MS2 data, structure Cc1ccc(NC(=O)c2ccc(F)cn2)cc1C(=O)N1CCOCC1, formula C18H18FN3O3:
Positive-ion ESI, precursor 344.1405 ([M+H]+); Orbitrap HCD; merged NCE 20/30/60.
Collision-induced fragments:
{"mz_values": [70.0286,114.0348,128.0493,142.0297,146.0599,156.0443,174.0551,174.0713,202.0661,229.0771,257.0720,344.1400], "intensity_values": [4,48,15,18,18,28,47,11,12,8,100,19]}
